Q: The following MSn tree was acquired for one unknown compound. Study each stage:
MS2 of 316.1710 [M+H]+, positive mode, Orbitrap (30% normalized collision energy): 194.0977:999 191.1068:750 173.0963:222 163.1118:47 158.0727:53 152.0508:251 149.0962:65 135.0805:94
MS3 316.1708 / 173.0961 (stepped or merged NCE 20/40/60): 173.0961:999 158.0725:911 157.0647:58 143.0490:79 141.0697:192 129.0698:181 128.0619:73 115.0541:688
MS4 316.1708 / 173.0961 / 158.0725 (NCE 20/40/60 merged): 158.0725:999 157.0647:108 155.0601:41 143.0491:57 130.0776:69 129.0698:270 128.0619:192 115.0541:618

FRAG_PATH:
C19H23FNO2+, minus C7H10FNO gives C12H13O+, minus CH3 gives C11H10O+
Which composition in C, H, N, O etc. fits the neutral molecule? C19H22FNO2
Can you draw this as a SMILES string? COc1ccc(CCCC(=O)Nc2cccc(F)c2C)c(C)c1
